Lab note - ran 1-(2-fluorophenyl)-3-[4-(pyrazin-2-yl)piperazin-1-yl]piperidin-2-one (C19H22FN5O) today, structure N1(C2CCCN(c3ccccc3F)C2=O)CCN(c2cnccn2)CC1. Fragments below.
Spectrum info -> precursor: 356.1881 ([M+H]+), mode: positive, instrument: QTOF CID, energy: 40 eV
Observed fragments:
122.0406, int 44 "C7H5FN+"
122.0719, int 254
148.0875, int 349
149.0832, int 200
162.0880, int 62
164.0876, int 999 "C10H11FN+"
217.1454, int 357
